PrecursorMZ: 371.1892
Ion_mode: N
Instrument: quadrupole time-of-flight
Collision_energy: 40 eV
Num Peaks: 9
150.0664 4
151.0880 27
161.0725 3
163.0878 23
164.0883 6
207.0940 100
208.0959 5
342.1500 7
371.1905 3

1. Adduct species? [M-H]-
2. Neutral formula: C20H25FN4O2
3. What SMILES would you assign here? CCc1n[nH]c(=O)c(CNC(=O)c2ccc(N3CCCC3)c(F)c2)c1CC
4. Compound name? N-[(5,6-diethyl-3-oxo-2,3-dihydropyridazin-4-yl)methyl]-3-fluoro-4-(pyrrolidin-1-yl)benzamide
